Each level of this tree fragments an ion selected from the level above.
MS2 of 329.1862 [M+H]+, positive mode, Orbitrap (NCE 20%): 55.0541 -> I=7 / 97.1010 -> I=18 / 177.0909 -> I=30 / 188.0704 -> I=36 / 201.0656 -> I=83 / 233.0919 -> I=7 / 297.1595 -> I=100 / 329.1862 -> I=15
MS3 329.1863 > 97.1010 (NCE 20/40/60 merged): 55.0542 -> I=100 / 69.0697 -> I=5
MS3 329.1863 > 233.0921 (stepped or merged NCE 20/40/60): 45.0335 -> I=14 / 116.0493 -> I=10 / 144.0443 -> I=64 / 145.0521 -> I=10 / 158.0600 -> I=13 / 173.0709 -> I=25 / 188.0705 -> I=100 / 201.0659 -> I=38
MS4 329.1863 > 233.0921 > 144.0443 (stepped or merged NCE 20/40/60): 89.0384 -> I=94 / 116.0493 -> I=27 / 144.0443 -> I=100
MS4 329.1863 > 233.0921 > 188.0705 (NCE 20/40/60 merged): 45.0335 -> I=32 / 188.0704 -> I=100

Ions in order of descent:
C19H25N2O3+ -(C12H12N2O3)-> C7H13+
C19H25N2O3+ -(C7H12)-> C12H13N2O3+ -(C3H7NO2)-> C9H6NO+
C19H25N2O3+ -(C7H12)-> C12H13N2O3+ -(CH3NO)-> C11H10NO2+
Predicted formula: C19H24N2O3
SMILES: COC(=O)c1cn(CC(=O)NC2CCCCCC2)c2ccccc12
